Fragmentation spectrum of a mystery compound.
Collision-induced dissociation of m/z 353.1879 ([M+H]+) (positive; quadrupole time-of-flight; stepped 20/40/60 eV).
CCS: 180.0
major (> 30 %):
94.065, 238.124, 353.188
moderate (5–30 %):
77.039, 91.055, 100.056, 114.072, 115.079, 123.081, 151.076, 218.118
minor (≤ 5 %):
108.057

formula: C18H25FN2O4
name: 4-[(2S,4R)-4-fluoro-1-[2-(3-methoxyphenoxy)ethyl]pyrrolidine-2-carbonyl]morpholine
smiles: COc1cccc(OCCN2CC(F)CC2C(=O)N2CCOCC2)c1
